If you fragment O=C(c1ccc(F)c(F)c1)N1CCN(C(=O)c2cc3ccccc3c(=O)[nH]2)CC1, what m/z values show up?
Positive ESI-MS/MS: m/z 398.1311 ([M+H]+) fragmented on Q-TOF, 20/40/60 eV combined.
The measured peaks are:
Dominant, over 30%: 144.0449 172.0401 398.1317
Intermediate, 5 to 30%: 89.0389 113.0199 117.0337 141.0160
Minor, up to 5%: 162.0553 312.0474
CCS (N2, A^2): 188.0
